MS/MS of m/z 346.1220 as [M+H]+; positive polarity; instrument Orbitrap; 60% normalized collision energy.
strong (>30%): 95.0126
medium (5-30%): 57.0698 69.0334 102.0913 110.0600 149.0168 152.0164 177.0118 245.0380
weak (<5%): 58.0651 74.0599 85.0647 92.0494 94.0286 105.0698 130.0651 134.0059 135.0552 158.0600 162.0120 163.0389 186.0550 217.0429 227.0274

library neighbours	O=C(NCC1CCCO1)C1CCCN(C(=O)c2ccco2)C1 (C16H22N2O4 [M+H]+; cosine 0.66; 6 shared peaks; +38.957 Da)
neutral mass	345.1147
candidate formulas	C17H19N3O3S (0.0 ppm), C15H13F2N7O (-0.7 ppm), C15H21FNO5P (+1.7 ppm), C10H13F6N7 (+3.1 ppm), C14H20FN3O4S (-3.3 ppm); 36 CHNOPSFCl formulas within 5 ppm
formula	C17H19N3O3S
fragments	245.0380 C12H9N2O2S+, 177.0118 C8H5N2OS+, 102.0913 C5H12NO+, 95.0126 C5H3O2+, 57.0698 C4H9+
smiles	CCCCC(=O)NC(=S)Nc1cccc(NC(=O)c2ccco2)c1
name	N-(3-{[(pentanoylamino)carbothioyl]amino}phenyl)-2-furamide
